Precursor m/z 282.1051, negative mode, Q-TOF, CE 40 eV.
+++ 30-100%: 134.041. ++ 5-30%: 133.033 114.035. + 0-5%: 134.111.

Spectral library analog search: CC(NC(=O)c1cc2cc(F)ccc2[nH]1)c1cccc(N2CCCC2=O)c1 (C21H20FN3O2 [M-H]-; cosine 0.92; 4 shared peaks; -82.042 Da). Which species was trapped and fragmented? [M-H]-. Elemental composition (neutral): C16H14FN3O. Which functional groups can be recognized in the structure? amide, benzene ring, pyridine, indole, aryl fluoride. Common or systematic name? 4-fluoro-N-[1-(pyridin-2-yl)ethyl]-1H-indole-2-carboxamide. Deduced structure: CC(NC(=O)c1cc2c(F)cccc2[nH]1)c1ccccn1.
